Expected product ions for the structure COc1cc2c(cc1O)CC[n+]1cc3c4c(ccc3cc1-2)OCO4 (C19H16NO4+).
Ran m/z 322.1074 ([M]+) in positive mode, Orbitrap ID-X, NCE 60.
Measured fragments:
strong (>30%): 307.0845 [C18H13NO4+] 279.0896 [C17H13NO3+] 250.0865 [C16H12NO2+] 278.0818 [C17H12NO3+] 251.0944 [C16H13NO2+]
medium (5-30%): 277.0734 [C17H11NO3+] 249.0784 [C16H11NO2+] 306.0779 [C18H12NO4+] 305.0687 [C18H11NO4+] 222.0915 [C15H12NO+] 264.0654 [C16H10NO3+] 292.0619 [C17H10NO4+]
